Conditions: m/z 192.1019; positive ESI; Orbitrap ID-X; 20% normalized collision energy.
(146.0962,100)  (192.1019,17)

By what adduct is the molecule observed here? [M+H]+
Exact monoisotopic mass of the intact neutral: 191.0946
Formulas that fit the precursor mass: C11H13NO2 (0.0 ppm), C6H14ClN5 (+4.5 ppm)
Composition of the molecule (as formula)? C11H13NO2
What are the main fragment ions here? 146.0962 C10H12N+
Double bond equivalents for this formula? 6
Moieties: carboxylic acid, secondary amine, benzene ring, pyrrolidine
Report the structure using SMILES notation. O=C(O)C1NCCC1c1ccccc1
